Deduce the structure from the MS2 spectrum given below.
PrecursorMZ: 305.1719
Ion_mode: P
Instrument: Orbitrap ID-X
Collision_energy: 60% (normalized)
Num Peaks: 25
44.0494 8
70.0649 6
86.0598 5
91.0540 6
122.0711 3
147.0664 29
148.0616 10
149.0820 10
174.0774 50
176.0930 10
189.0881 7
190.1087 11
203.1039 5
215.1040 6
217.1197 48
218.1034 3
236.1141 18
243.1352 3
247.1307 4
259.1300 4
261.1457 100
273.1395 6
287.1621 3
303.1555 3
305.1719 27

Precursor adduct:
[M+H]+
State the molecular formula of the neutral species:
C14H20N6O2
Canonical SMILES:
Cn1ncc2c(N3CCOCC3)nc(N3CCOCC3)nc21
